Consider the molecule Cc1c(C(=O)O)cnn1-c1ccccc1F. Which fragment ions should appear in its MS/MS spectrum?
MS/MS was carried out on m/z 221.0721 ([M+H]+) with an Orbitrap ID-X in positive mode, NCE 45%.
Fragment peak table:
103.0541	14
109.0447	24	C7H6F+
130.0650	23
135.0478	41
136.0556	100
142.0525	13	C9H6N2+
177.0822	41	C10H10FN2+
221.0720	18	C11H10FN2O2+
